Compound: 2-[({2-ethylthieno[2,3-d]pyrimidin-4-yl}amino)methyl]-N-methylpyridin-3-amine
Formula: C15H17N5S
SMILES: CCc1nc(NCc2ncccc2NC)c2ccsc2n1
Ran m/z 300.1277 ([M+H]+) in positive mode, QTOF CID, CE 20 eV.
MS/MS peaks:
strong (>30%): 180.0599 [C8H10N3S+] 121.0767 [C7H9N2+]
medium (5-30%): 300.1273 [C15H18N5S+] 109.0774 [C6H9N2+]
weak (<5%): 192.0577 [C9H10N3S+]
